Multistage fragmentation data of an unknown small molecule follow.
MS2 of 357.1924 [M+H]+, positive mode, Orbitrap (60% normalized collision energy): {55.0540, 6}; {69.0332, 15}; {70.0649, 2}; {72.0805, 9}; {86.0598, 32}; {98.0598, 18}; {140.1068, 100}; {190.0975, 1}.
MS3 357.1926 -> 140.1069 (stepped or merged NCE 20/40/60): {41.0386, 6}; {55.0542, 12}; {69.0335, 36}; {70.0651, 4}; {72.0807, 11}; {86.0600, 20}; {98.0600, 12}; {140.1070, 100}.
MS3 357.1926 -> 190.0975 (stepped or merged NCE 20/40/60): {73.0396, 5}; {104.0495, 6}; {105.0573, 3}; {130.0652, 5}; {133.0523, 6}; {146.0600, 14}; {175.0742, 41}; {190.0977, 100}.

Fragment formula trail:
C19H25N4O3+ -(C11H11N3O2)-> C8H14NO+
C19H25N4O3+ -(C9H13NO2)-> C10H12N3O+
{"formula": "C19H24N4O3", "smiles": "COc1ccccc1-c1cc(NC(=O)C(C(C)C)N2CCCC2=O)n[nH]1"}
